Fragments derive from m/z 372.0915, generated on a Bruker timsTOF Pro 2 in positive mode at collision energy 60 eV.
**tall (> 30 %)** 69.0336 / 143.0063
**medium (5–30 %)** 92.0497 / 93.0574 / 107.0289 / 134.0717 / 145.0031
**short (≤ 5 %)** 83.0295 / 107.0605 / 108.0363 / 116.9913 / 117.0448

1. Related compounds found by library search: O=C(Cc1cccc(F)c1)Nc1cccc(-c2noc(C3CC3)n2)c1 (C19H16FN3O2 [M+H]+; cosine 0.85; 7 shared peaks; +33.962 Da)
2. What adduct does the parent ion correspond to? [M+H]+
3. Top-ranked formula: C19H15ClFN3O2
4. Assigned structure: O=C(Cc1c(F)cccc1Cl)Nc1cccc(-c2noc(C3CC3)n2)c1
5. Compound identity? 2-(2-chloro-6-fluorophenyl)-N-[3-(5-cyclopropyl-1,2,4-oxadiazol-3-yl)phenyl]acetamide
